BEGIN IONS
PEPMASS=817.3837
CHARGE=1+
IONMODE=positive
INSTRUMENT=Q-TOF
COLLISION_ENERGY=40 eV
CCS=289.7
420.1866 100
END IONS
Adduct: [2M+Na]+
Neutral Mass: 397.1977
Formula: C20H26F3N3O2
